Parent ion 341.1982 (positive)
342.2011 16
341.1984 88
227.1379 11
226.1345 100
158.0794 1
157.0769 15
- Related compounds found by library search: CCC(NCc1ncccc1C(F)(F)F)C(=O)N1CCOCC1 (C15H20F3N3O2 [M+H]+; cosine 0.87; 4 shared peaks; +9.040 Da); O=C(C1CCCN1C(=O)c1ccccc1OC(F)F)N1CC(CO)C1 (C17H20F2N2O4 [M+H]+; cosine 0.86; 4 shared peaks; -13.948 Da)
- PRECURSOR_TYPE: [M+H]+
- Formula: C19H24N4O2
- Which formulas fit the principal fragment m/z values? 226.1345 C14H16N3+, 157.0769 C10H9N2+
- Structural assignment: O=C(C1CCCN1Cc1ccn(-c2ccccc2)n1)N1CCOCC1
- Which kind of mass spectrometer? Bruker timsTOF Pro 2
- Which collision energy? 20 eV
- CCS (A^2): 178.9
